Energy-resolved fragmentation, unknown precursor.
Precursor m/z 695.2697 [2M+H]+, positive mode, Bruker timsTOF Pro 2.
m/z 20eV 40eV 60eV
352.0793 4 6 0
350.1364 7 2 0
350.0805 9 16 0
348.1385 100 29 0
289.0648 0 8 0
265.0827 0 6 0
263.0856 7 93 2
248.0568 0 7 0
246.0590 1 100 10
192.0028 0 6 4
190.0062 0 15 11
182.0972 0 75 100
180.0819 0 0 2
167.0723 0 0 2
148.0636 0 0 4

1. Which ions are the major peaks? 246.0590 C13H12NO2S+
2. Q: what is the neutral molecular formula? C17H21N3O3S
3. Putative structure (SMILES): CCCNC(=O)NCc1ccccc1NS(=O)(=O)c1ccccc1
